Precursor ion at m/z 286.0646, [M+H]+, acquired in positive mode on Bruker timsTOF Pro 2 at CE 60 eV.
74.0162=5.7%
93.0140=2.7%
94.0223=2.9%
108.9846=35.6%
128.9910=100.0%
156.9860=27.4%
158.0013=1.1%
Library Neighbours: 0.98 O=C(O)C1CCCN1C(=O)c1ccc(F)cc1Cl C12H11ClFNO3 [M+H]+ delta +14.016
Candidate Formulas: C13H13ClFNO3 (+1.8 ppm), C12H13FNO4P (+2.5 ppm), C9H14F3N3S2 (-2.8 ppm), C9H11F4N3OS (+5.0 ppm), C16H12ClNO2 (+5.8 ppm); 42 CHNOPSFCl formulas within 10 ppm
Formula: C13H13ClFNO3
Precursor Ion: C13H14ClFNO3+
Name: (2R)-1-(2-chloro-3-fluorobenzoyl)piperidine-2-carboxylic acid
Smiles: O=C(O)C1CCCCN1C(=O)c1cccc(F)c1Cl
